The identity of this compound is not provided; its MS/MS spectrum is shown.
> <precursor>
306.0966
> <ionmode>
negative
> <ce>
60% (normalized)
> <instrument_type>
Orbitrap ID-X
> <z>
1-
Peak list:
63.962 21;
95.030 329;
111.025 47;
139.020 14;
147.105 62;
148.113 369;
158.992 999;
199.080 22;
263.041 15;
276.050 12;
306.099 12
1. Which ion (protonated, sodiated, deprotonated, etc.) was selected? [M-H]-
2. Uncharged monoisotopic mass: 307.1042
3. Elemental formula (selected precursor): C16H17FNO2S-
4. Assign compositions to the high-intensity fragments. 158.992 C6H4FO2S-; 148.113 C10H14N-; 147.105 C10H13N-; 95.030 C6H4F-
5. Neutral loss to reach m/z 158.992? C10H13N
6. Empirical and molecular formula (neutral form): C16H18FNO2S
7. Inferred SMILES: CCCCc1ccc(NS(=O)(=O)c2ccc(F)cc2)cc1
